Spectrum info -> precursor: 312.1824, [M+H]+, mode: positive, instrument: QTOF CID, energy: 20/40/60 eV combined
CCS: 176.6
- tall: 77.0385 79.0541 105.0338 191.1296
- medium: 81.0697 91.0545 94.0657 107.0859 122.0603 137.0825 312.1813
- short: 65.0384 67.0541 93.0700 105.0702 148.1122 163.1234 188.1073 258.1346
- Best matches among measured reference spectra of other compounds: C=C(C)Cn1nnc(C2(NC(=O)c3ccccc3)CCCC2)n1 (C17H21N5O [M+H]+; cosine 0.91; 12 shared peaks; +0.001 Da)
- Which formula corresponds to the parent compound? C17H21N5O
- formula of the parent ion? C17H22N5O+
- Major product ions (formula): 191.1296 C10H15N4+, 105.0338 C7H5O+, 79.0541 C6H7+
- Translate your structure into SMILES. O=C(NC1(c2nnn(CC3CC3)n2)CCCC1)c1ccccc1
